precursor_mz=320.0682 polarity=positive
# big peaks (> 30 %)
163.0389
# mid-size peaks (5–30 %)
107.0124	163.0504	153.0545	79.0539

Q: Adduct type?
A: [M+H]+
Q: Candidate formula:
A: C16H14ClNO4
Q: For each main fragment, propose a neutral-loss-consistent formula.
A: 163.0389 C9H7O3+; 107.0124 C6H3O2+; 79.0539 C6H7+
Q: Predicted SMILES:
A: COc1ccc(Cl)cc1NC(=O)c1ccc2c(c1)OCCO2
Q: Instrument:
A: Orbitrap ID-X
Q: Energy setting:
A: NCE 60
